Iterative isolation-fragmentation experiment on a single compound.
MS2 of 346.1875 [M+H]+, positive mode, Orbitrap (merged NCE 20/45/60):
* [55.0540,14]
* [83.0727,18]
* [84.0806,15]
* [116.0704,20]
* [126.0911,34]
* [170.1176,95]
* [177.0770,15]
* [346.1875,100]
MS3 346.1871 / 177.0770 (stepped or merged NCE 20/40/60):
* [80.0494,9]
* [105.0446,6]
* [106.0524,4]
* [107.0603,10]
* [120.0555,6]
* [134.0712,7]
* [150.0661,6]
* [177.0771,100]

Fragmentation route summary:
C17H24N5O3+, minus C9H15NO2 gives C8H9N4O+
1. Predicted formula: C17H23N5O3
2. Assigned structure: Cn1cc(-c2cnc(OC3CCN(C4COCC4O)CC3)nc2)cn1
3. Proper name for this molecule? 4-(4-{[5-(1-methyl-1H-pyrazol-4-yl)pyrimidin-2-yl]oxy}piperidin-1-yl)oxolan-3-ol
